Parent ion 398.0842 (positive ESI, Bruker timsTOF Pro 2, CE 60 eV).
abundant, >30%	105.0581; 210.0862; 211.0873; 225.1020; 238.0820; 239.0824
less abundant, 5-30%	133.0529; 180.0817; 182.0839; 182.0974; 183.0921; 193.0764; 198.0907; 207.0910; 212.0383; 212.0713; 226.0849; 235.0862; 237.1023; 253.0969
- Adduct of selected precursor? [M+H]+
- What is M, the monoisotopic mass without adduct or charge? 397.0766
- Elemental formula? C16H19N3O5S2
- What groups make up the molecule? amide, aniline nitrogen, sulfonamide, benzene ring
- Any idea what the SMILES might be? Cc1ccc(C(=O)Nc2ccc(C)c(S(N)(=O)=O)c2)cc1NS(C)(=O)=O
